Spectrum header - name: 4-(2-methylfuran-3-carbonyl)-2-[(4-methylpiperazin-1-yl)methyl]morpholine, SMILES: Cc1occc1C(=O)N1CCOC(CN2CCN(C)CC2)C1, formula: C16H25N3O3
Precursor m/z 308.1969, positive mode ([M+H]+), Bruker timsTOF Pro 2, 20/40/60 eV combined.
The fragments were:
80.050:7 82.065:61 92.050:5 96.082:6 100.077:9 109.029:33 114.092:100 130.087:5 191.110:5 308.196:35
CCS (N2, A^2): 259.9
